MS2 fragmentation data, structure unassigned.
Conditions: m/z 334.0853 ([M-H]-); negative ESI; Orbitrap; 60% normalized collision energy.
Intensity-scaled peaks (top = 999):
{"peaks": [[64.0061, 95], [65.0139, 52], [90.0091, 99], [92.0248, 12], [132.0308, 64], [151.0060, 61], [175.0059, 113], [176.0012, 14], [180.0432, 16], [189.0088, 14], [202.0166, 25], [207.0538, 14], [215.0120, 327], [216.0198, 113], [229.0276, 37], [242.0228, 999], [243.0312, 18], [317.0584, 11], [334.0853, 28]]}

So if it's [M-H]-, the molecule itself is 334.0853 + 1.0073 = 335.0926 Da.
Of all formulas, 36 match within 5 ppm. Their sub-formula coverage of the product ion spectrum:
C16H10FN7O -1.5 ppm, 77%
C13H19F2N3OS2 -3.5 ppm, 93%
C18H14ClN5 -3.6 ppm, 99%
C15H17N3O4S -4.2 ppm, 90%
C13H11F2N7O2 -4.9 ppm, 88%
Best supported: C18H14ClN5, mass error -3.6 ppm, RDBE 14.
Going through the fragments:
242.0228 C11H5ClN5-, loss of toluene (C7H8)
229.0276 C11H6ClN4-, loss of C7H7N
132.0308 C5H2N5-, loss of C13H11Cl
Hence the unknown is c1cc(Cl)ccc1-n1ncc2c(NCc3ccccc3)ncnc21, corresponding to C18H14ClN5.
